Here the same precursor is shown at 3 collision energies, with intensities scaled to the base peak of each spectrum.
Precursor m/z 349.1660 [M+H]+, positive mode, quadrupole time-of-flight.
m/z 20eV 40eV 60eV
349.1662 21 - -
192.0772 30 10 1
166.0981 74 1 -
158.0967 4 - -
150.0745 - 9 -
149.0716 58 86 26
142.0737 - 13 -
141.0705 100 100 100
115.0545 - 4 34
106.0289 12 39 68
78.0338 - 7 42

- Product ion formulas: 192.0772 C9H10N3O2+; 166.0981 C8H12N3O+; 149.0716 C8H9N2O+; 141.0705 C11H9+; 106.0289 C6H4NO+; 78.0338 C5H4N+
- Provide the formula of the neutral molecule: C20H20N4O2
- Identify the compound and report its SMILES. O=C(NCCNC(=O)c1cccnc1)NCc1ccc2ccccc2c1
